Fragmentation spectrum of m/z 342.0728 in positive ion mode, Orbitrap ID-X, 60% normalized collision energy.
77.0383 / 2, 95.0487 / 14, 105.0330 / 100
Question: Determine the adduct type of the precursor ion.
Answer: [M+H]+
Question: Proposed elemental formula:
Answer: C17H15N3OS2
Question: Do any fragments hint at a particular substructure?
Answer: 105.0330 = benzoyl
Question: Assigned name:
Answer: N-(5-{[(4-methylphenyl)sulfanyl]methyl}-1,3,4-thiadiazol-2-yl)benzamide
Question: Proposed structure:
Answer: C(=O)(Nc1nnc(CSc2ccc(C)cc2)s1)c1ccccc1
